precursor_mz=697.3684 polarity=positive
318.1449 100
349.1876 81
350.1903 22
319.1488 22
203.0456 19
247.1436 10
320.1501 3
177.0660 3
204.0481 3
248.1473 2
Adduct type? [2M+H]+
What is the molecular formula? C17H24N4O4
SMILES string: CNC(=O)NC(=O)CNc1cccc(C(=O)N2CCC(CO)CC2)c1
Instrument: Bruker timsTOF Pro 2
Which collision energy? stepped 20/40/60 eV
CCS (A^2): 251.6
